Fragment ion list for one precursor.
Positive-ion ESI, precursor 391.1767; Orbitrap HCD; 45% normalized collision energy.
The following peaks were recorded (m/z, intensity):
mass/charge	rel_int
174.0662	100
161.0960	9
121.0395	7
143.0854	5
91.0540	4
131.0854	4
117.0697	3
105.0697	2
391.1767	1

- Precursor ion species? [M+H]+
- Which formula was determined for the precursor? C22H23N4O3+
- Which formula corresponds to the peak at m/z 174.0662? C9H8N3O+
- Based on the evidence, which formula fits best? C22H22N4O3
- Sum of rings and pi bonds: 14
- Which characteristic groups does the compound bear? amide, benzene ring, pyridine
- Output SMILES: C1CC(C(=O)N2CC(c3nc(-c4ccncc4)no3)C2)(c2ccccc2)CCO1
